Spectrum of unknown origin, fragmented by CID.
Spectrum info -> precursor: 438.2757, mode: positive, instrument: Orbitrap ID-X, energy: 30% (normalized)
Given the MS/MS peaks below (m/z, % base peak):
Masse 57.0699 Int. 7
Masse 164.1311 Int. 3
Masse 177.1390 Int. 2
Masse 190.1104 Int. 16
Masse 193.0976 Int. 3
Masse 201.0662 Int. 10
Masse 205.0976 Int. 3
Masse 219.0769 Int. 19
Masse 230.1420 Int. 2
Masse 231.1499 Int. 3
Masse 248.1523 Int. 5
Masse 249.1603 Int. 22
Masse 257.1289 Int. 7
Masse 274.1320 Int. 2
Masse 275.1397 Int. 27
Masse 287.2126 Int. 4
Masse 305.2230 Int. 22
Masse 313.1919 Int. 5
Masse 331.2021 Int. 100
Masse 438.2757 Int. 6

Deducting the [M+H]+ adduct from the precursor gives 438.2757 - 1.0073 = 437.2684 Da.
My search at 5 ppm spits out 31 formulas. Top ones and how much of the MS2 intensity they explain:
C17H37FN7O3P +1.1 ppm, 76%
C23H36FN3O4 -1.3 ppm, 92%
C26H35N3O3 +1.3 ppm, 100%
C21H36ClN7O +3.3 ppm, 78%
C20H36N7O2P +3.7 ppm, 82%
The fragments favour C26H35N3O3 (+1.3 ppm; RDBE 11).
Subformula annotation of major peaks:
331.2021 C19H27N2O3+, loss of C7H9N
305.2230 C18H29N2O2+, loss of C8H7NO
275.1397 C15H19N2O3+, loss of C11H17N
249.1603 C14H21N2O2+, loss of C12H15NO
219.0769 C11H11N2O3+, loss of C15H25N
Pieces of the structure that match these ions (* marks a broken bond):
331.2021 *C(=O)Nc1cc(C2CC2C(=O)O)ccc1N(CC(C)C)CC(C)C
305.2230 *Nc1cc(C2CC2C(=O)O)ccc1N(CC(C)C)CC(C)C
219.0769 *NC(=O)Nc1cc(C2CC2C(=O)O)ccc1*
Likely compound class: Benzene and substituted derivatives / N-phenylureas
Name: IDO-IN-4; Formula: C26H35N3O3; SMILES: Cc1ccc(NC(=O)Nc2cc(C3CC3C(=O)O)ccc2N(CC(C)C)CC(C)C)cc1
